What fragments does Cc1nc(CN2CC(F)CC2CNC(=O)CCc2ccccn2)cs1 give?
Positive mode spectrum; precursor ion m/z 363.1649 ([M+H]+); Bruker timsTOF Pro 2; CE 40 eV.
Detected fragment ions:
m/z;Relative %;assignment
70.996;2.1;
106.065;21.6;C7H8N+
112.022;13.3;C5H6NS+
134.061;100.0;C8H8NO+
213.086;4.3;C10H14FN2S+
Collision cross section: 183.6
